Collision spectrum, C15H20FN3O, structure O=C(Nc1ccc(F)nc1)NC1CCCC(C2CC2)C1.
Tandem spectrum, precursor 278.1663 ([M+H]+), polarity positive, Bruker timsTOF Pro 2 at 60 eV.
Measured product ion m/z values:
76.0188, 0.11
79.0552, 0.03
81.0704, 0.03 [C6H9+]
84.0251, 0.11
86.0405, 0.18
91.0297, 0.32
93.0455, 0.54
96.0251, 0.22 [C5H3FN+]
113.0518, 0.57 [C5H6FN2+]
119.0249, 1.00 [C6H3N2O+]
137.0357, 0.09
139.0312, 0.87 [C6H4FN2O+]
Ion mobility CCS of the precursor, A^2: 175.6
